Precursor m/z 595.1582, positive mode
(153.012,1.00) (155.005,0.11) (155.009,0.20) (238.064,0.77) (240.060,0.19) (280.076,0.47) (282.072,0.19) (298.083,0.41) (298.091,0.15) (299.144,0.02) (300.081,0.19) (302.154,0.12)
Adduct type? [2M+H]+. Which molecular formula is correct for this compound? C14H16ClNO4. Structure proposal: Cc1cccc(C(=O)N2CCOCC2CC(=O)O)c1Cl. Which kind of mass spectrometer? Bruker timsTOF Pro 2. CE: 40 eV.
